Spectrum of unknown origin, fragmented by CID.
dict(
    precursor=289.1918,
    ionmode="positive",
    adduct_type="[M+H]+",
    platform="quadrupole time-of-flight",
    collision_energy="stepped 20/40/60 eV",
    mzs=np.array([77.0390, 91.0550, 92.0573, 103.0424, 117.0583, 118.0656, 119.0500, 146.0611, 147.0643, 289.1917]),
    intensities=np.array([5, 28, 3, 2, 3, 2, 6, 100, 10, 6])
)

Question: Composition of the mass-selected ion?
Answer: C17H25N2O2+
Question: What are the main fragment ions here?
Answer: 146.0611 C9H8NO+, 119.0500 C8H7O+, 91.0550 C7H7+
Question: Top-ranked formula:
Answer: C17H24N2O2
Question: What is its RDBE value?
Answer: 7
Question: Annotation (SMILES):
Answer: COc1ccc(CNCC2CCOC2C(C)C)cc1C#N
